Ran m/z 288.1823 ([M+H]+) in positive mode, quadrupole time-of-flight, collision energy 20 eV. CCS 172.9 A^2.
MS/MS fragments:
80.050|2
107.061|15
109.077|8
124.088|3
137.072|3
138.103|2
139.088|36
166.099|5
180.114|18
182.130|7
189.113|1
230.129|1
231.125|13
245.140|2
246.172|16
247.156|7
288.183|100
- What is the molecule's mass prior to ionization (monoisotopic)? 287.1746
- Parent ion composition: C15H22N5O+
- MS2 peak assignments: 246.172 C13H20N5+, 180.114 C9H14N3O+, 139.088 C7H11N2O+
- Calculated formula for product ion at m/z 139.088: C7H11N2O+
- Determine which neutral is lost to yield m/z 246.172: C2H2O
- Formula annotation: C15H21N5O
- Equivalents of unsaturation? 8
- Structural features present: tertiary amine; piperidine; pyrimidine
- What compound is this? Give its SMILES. Cc1ncc(CN2CCCC(c3nnc(C)o3)C2C)cn1
